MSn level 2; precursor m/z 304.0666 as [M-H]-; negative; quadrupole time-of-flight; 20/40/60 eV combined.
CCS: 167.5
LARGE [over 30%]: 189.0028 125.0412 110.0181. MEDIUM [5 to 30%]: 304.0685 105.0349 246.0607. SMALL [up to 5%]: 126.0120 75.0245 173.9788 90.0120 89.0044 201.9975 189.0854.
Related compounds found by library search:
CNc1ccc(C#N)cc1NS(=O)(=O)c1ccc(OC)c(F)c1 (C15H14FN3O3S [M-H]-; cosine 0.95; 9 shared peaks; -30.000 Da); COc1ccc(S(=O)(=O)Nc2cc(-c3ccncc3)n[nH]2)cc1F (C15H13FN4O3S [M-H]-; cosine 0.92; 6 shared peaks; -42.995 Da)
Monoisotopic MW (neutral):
305.0733
Which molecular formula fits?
C12H16FNO5S
Note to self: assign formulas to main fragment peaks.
189.0028 C7H6FO3S-; 125.0412 C7H6FO-; 110.0181 C6H3FO-
Lost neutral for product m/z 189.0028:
C5H9NO2
Annotated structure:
c1(OC)ccc(S(=O)(=O)N(CCC)CC(=O)O)cc1F
Identify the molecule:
2-(N-propyl-3-fluoro-4-methoxybenzenesulfonamido)acetic acid
